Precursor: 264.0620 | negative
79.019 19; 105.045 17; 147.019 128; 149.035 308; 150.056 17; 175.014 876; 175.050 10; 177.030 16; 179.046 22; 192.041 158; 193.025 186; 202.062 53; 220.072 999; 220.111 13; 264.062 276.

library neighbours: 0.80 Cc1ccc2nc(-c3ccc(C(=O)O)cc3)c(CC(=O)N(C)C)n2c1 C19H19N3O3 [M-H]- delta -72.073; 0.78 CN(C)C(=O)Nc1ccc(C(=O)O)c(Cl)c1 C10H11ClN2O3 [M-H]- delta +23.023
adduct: [M-H]-
candidate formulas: C14H16ClNS (+0.3 ppm), C7H15F3NO4P (+0.7 ppm), C11H11N3O5 (-2.2 ppm), C7H7F4N7 (-2.4 ppm), C17H9F2N (-3.9 ppm); 12 CHNOPSFCl formulas within 5 ppm
formula: C11H11N3O5
smiles: Cc1oc2nc[nH]c(=O)c2c1C(=O)NC(C)C(=O)O
instrument: Orbitrap ID-X
collision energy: NCE 30%
